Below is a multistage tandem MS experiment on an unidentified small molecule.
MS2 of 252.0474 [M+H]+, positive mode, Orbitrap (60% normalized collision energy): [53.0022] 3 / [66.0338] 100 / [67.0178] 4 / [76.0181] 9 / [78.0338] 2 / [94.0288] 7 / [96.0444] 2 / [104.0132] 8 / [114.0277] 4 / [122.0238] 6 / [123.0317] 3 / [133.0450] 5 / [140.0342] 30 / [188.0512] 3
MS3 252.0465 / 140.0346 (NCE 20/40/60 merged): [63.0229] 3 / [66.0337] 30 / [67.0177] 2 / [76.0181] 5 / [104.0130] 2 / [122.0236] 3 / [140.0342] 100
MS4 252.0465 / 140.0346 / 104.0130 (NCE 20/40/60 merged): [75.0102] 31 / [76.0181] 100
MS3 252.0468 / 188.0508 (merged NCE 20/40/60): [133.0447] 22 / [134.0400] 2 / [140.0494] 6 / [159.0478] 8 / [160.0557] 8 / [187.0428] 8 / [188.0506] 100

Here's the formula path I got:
C12H8F2NO3+, minus C6H2F2 gives C6H6NO3+, minus H4O2 gives C6H2NO+
C12H8F2NO3+, minus CHFO2 gives C11H7FNO+
1. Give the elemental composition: C12H7F2NO3
2. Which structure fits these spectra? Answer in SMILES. O=C(O)c1ccnc(Oc2ccc(F)cc2F)c1
3. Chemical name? 2-(2,4-difluorophenoxy)pyridine-4-carboxylic acid
